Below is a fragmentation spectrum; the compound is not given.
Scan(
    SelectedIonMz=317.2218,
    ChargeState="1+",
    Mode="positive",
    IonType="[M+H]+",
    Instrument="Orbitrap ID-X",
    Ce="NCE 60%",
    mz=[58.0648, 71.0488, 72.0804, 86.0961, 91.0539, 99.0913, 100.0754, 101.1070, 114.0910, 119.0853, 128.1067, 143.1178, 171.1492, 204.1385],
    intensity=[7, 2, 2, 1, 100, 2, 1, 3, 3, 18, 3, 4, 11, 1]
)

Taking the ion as [M+H]+, the neutral mass is 317.2218 - 1.0073 = 316.2145 Da.
Formula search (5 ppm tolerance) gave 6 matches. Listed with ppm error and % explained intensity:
C14H29ClN6 +1.0 ppm, 11%
C19H28N2O2 -1.8 ppm, 100%
C12H25FN8O +3.1 ppm, 100%
C12H28N8S -3.9 ppm, 84%
Tied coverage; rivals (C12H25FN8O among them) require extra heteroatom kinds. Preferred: C19H28N2O2, -1.8 ppm, RDBE 7.
Fragment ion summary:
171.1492 C9H19N2O+, loss of C10H10O
143.1178 C7H15N2O+, loss of C12H14O
119.0853 C9H11+, loss of C10H18N2O2
91.0539 C7H7+, loss of C12H22N2O2; benzyl/tropylium
58.0648 C3H8N+, loss of C16H21NO2
The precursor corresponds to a C19H28N2O2 species with structure CCC(C(=O)N1CCCN(C2CCOC2)CC1)c1ccccc1.
